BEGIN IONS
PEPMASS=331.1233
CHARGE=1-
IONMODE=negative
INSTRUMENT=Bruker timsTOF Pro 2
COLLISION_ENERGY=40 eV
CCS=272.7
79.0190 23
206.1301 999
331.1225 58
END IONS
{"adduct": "[M-H]-", "candidate_formulas": "C16H20N4O2S (-0.4 ppm), C12H23ClF2N2O4 (-2.6 ppm), C13H18F2N4O4 (+2.9 ppm), C12H22F2O8 (+6.9 ppm); 62 CHNOPSFCl formulas within 10 ppm", "formula": "C16H20N4O2S", "precursor_ion": "C16H19N4O2S-", "groups": "urea; pyrrolidine; furan", "smiles": "CC1CN(C(=O)Nc2nnc(-c3ccco3)s2)C2CCCCC12"}
